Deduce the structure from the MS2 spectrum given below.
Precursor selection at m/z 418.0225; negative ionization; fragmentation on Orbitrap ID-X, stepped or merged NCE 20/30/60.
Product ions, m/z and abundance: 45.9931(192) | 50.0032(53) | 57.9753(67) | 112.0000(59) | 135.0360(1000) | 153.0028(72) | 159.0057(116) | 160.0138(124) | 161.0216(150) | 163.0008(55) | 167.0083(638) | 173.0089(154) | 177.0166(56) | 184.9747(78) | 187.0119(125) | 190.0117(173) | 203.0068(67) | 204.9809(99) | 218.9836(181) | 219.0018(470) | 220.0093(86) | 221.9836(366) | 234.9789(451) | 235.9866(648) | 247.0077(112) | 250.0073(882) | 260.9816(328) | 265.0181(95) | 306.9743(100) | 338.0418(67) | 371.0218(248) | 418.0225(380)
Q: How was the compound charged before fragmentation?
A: [M-H]-
Q: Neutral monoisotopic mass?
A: 419.0311
Q: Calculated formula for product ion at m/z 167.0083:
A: C7H4FN2S-
Q: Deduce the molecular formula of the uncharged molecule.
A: C14H9F4N5O4S
Q: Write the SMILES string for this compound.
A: O=[N+]([O-])c1cc(C(F)(F)F)cc([N+](=O)[O-])c1NNC(=S)Nc1ccc(F)cc1
